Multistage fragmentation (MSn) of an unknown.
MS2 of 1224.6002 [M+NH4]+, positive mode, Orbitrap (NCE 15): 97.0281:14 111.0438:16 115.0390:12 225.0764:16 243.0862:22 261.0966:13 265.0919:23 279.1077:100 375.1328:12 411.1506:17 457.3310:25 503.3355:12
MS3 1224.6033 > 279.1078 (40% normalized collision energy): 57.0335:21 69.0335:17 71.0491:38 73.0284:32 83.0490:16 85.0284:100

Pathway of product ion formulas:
C57H94NO27+ -(C46H75NO19)-> C11H19O8+
Q: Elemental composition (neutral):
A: C57H90O27
Q: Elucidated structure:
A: CC1OC(OC2C(OC(=O)C34CCC(C)(C)CC3C3=CCC5C6(C)CC(O)C(OC7OC(CO)C(O)C(O)C7OC7OCC(O)C(O)C7O)C(C)(C(=O)O)C6CCC5(C)C3(C)CC4)OCC(O)C2O)C(O)C(O)C1OC1OCC(O)C(O)C1O
